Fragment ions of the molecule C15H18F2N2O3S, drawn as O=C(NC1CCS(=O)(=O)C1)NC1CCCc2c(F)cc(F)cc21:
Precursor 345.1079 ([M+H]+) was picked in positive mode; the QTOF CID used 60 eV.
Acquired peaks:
> [77.039,100]
> [127.036,22]
> [130.006,4]
> [182.066,6]
> [301.124,2]
